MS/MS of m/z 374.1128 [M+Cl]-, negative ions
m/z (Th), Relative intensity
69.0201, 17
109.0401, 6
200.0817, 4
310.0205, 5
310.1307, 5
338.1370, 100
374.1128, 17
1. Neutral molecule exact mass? 339.1444
2. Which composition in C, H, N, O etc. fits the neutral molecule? C16H17N7O2
3. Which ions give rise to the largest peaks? 338.1370 C16H16N7O2-, 109.0401 C5H5N2O-, 69.0201 CHN4-
4. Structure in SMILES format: Cn1ccnc1C(=O)c1cccc(NC(=O)CCCn2cnnn2)c1
5. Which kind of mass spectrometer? Orbitrap ID-X
6. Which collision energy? 15% (normalized)
